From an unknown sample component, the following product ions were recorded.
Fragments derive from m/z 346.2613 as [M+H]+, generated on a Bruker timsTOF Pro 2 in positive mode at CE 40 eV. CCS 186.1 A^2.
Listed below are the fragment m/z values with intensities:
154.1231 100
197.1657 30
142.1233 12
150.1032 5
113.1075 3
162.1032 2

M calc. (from [M+H]+): 346.2613 - 1.0073 = 345.2540 Da
Q: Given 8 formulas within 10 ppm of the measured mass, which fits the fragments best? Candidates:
C16H32FN5O2 +0.1 ppm, 100%
C17H36N3O2P -1.4 ppm, 95%
C19H31N5O +3.4 ppm, 100%
Rather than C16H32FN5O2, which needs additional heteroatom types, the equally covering C19H31N5O is selected (+3.4 ppm, RDBE 7).
Fragment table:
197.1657 C11H21N2O+, loss of C8H11N3
154.1231 C9H16NO+, loss of C10H16N4
150.1032 C8H12N3+, loss of C11H20N2O
142.1233 C8H16NO+, loss of C11H16N4
113.1075 C6H13N2+, loss of C13H19N3O
Product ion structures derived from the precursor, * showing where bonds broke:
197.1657 *CN1CCCN(C(=O)C(C)(C)C)CC1
150.1032 *c1nnc(C2CC2)n1C1CC1
113.1075 *CN1CCCN(*)CC1
Identified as CC(C)(C)C(=O)N1CCCN(Cc2nnc(C3CC3)n2C2CC2)CC1 (molecular formula C19H31N5O).
